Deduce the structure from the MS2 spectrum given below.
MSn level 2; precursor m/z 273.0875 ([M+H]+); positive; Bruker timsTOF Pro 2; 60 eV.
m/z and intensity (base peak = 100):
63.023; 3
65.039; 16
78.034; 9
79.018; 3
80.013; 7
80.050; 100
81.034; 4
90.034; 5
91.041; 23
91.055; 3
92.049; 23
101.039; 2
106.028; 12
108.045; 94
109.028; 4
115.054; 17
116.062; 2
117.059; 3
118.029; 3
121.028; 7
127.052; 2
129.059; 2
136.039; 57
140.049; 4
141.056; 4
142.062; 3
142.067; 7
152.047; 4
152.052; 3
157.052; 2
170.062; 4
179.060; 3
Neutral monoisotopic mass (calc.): 272.0797. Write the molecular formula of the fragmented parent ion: C14H13N2O4+. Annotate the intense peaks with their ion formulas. 136.039 C7H6NO2+; 108.045 C6H6NO+; 106.028 C6H4NO+; 92.049 C6H6N+; 91.041 C6H5N+; 80.050 C5H6N+; 78.034 C5H4N+; 65.039 C5H5+. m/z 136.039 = C7H6NO2+. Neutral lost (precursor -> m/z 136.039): C7H7NO2. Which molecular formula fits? C14H12N2O4. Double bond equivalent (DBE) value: 10. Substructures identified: amide, benzene ring, pyridine. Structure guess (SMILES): Cc1cc(=O)[nH]cc1C(=O)Nc1ccc2c(c1)OCO2. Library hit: N-(1,3-dioxaindan-5-yl)-4-methyl-6-oxo-1,6-dihydropyridine-3-carboxamide.
